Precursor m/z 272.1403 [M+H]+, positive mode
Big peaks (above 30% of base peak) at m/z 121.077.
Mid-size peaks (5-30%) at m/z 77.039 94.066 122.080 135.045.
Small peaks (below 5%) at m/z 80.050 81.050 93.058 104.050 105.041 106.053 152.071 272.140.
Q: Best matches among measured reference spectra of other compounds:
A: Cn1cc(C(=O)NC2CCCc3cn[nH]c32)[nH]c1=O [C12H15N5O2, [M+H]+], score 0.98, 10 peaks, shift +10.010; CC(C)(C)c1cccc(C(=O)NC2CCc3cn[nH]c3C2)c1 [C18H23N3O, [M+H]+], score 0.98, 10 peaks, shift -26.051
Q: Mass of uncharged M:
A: 271.1321
Q: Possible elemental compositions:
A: C10H20F3N3S (+0.1 ppm), C15H17N3O2 (+3.5 ppm), C12H21N3O2S (-8.9 ppm); 19 CHNOPSFCl formulas within 10 ppm
Q: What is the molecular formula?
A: C15H17N3O2
Q: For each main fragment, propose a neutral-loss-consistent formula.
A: 135.045 C8H7O2+; 121.077 C7H9N2+; 94.066 C6H8N+
Q: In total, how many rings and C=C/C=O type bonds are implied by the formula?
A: 9
Q: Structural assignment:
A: c1cc(CNC2CCCc3cn[nH]c32)c2c(c1)OCO2
Q: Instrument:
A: Bruker timsTOF Pro 2
Q: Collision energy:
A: stepped 20/40/60 eV
